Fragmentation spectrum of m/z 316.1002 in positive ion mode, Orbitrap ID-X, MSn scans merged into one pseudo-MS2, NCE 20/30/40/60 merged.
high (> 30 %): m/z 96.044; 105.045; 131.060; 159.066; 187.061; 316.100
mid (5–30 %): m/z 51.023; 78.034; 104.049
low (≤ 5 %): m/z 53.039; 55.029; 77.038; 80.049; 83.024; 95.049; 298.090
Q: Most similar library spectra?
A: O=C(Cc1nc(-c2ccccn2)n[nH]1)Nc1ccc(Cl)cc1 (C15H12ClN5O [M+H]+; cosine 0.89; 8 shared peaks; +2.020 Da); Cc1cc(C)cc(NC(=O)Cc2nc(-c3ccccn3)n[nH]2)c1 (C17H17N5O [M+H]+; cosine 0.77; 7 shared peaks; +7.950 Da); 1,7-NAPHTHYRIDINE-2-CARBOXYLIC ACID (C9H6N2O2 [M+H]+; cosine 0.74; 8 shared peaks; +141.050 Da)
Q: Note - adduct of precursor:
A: [M+H]+
Q: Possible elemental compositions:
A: C15H19F2NS2 (+0.7 ppm), C15H11F2N5O (-0.8 ppm), C9H21N3O5S2 (+2.1 ppm); 25 CHNOPSFCl formulas within 5 ppm
Q: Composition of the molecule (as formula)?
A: C15H11F2N5O
Q: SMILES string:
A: O=C(Cc1nc(-c2ccccn2)n[nH]1)Nc1cc(F)ccc1F
Q: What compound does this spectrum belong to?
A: N-(2,5-DIFLUOROPHENYL)-2-[3-(PYRIDIN-2-YL)-1H-1,2,4-TRIAZOL-5-YL]ACETAMIDE
